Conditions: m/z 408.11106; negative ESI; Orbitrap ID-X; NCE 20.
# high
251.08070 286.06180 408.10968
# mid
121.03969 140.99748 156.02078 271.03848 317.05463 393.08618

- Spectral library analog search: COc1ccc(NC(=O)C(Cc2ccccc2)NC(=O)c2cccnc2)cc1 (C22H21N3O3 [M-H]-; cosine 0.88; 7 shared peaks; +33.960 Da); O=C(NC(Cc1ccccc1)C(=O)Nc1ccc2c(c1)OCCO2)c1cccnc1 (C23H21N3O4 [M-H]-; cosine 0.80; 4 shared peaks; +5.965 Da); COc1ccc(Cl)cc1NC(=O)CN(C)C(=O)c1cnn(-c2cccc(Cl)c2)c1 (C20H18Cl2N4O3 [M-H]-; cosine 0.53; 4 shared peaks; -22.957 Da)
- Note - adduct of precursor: [M-H]-
- So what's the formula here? C22H20ClN3O3
- Inferred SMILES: COc1ccc(NC(=O)C(Cc2ccccc2)NC(=O)c2cccnc2)cc1Cl
